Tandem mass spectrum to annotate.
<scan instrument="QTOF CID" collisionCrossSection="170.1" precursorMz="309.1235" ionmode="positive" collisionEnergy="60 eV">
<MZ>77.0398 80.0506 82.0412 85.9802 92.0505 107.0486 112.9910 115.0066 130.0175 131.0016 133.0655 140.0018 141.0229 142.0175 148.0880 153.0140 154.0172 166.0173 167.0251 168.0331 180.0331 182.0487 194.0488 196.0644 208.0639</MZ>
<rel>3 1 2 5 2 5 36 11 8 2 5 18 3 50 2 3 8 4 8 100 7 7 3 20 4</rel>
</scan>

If [M+H]+ is correct, the neutral compound is 309.1235 - 1.0073 = 308.1162 Da.
45 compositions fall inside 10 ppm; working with C13H17ClN6O (+3.2 ppm; RDBE 8).
MS2 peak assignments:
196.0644 C9H11ClN3+, loss of C4H7N3O
168.0331 C7H7ClN3+, loss of C6H11N3O
154.0172 C6H5ClN3+, loss of C7H13N3O
142.0175 C5H5ClN3+, loss of C8H13N3O
140.0018 C5H3ClN3+, loss of C8H15N3O
115.0066 C4H4ClN2+, loss of C9H14N4O
112.9910 C4H2ClN2+, loss of C9H16N4O
In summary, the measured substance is COCc1n[nH]c(C2CCCCN2c2ncc(Cl)cn2)n1, of composition C13H17ClN6O.
Other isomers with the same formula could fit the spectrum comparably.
